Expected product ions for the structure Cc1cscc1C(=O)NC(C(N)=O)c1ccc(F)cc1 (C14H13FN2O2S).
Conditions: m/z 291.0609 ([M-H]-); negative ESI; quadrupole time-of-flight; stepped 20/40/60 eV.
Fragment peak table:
strong (over 30%):
248.0547 [C13H11FNOS-] / 97.0113 [C5H5S-]
medium (5 to 30%):
116.0507 [C8H6N-] / 122.0420 [C7H5FN-]
Ion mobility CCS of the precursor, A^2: 176.5
